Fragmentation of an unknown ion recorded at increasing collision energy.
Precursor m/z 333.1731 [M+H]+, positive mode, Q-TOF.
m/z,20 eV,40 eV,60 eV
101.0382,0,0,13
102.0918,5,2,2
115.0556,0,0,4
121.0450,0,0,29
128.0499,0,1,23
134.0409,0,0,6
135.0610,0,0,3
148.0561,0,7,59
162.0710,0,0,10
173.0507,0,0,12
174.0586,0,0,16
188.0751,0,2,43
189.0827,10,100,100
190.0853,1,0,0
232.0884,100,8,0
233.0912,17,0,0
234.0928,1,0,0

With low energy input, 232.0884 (C12H11FN3O+) is the prominent product ion; with high energy input, 189.0827 (C11H10FN2+) is.
Q: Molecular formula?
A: C17H21FN4O2
Q: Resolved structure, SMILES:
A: N(C(=O)N1CCC(O)CC1)C(c1cccc(F)c1)c1nccn1C
